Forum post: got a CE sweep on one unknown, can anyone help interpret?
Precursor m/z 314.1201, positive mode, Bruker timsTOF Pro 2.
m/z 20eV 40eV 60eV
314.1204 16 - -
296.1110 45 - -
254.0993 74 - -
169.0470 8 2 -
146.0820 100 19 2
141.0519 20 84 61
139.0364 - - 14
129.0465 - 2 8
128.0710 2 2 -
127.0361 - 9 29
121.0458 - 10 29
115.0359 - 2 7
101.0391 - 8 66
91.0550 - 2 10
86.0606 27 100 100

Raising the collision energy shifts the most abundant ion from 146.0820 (C6H12NO3+) to 86.0606 (C4H8NO+).
- Which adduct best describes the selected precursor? [M+H]+
- Main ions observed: 296.1110 C15H16F2NO3+; 254.0993 C13H14F2NO2+; 146.0820 C6H12NO3+; 141.0519 C8H7F2+; 139.0364 C8H5F2+; 127.0361 C7H5F2+; 101.0391 C8H5+; 86.0606 C4H8NO+
- Top-ranked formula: C15H17F2NO4
- Elucidated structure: O=C(O)CC1COCCN1C(=O)CCc1cccc(F)c1F
